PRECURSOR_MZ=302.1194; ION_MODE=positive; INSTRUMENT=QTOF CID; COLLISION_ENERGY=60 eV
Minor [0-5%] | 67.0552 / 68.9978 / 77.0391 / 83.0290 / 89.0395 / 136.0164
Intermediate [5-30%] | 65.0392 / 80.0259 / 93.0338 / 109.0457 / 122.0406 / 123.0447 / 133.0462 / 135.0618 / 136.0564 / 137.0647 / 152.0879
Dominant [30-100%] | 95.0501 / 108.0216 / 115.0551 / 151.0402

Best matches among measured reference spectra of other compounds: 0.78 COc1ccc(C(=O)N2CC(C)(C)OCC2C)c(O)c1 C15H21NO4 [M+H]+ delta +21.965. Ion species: [M+H]+. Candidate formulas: C12H20ClN5S (-2.2 ppm), C17H16FNO3 (+2.3 ppm), C9H15N7O5 (-4.5 ppm), C17H19NO2S (-5.1 ppm); 39 CHNOPSFCl formulas within 10 ppm. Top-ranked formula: C17H16FNO3. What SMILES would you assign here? c1(C2(NC(=O)c3ccc(OC)cc3O)CC2)cccc(F)c1.
